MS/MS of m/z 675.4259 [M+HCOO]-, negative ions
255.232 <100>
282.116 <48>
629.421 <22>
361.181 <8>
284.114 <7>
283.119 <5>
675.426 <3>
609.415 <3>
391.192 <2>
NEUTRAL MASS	630.4296
FORMULA	C38H59FO6
RDBE	9
INSTRUMENT	Orbitrap ID-X
COLLISION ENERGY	NCE 15
